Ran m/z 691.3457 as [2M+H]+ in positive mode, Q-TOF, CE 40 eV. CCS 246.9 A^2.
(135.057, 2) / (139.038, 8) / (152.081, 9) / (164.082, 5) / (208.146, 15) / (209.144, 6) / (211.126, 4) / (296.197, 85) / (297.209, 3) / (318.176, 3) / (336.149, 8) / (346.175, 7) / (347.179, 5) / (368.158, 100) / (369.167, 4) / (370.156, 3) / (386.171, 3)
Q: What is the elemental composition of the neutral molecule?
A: C18H23N3O4
Q: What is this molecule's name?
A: 5-{[(1-tert-butyl-5-cyclopropyl-1H-pyrazol-3-yl)formamido]methyl}-2-methylfuran-3-carboxylic acid
Q: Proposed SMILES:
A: Cc1oc(CNC(=O)c2cc(C3CC3)n(C(C)(C)C)n2)cc1C(=O)O
